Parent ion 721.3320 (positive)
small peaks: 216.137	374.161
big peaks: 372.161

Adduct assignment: [2M+Na]+
Which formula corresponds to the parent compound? C19H27NO3S
Annotated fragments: 372.161 C19H27NNaO3S+
Anyone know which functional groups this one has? amide, sulfone, benzene ring
Best-matching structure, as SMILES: Cc1ccc(S(=O)(=O)CCC(=O)NC(C)C2CC3CCC2C3)cc1
Record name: N-(1-{bicyclo[2.2.1]heptan-2-yl}ethyl)-3-(4-methylbenzenesulfonyl)propanamide
Instrument: Bruker timsTOF Pro 2
Collision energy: 60 eV
Collision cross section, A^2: 273.0
